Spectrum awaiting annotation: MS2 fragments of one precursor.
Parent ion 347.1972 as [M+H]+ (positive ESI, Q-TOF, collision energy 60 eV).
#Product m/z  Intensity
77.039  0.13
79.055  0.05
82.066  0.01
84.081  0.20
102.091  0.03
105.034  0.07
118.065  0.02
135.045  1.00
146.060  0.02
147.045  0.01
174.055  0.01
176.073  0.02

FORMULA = C19H26N2O4
SMILES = CC1CN(C2CCN(C(=O)Cc3ccc4c(c3)OCO4)CC2)CCO1
